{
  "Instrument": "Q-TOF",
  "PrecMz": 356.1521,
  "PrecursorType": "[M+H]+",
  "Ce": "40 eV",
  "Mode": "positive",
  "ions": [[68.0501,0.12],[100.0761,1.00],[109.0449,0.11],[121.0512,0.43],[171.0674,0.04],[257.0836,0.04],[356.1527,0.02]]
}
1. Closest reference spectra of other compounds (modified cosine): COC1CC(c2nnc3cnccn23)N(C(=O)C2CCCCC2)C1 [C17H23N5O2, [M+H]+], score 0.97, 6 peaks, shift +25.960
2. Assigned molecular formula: C18H18FN5O2
3. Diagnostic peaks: 109.0449 = fluorobenzyl
4. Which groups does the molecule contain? amide, methoxy, benzene ring, pyrrolidine, aryl fluoride
5. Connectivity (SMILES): C(=O)(Cc1ccc(F)cc1)N1CC(OC)CC1c1nnc2cnccn12
